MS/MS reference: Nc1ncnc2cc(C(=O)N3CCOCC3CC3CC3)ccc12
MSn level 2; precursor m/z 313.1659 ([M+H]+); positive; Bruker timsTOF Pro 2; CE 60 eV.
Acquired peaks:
strong (>30%): 145.0644
medium (5-30%): 90.0342 117.0456 118.0531 144.0565 159.0799
weak (<5%): 91.0420 129.0455 172.0514 174.0671
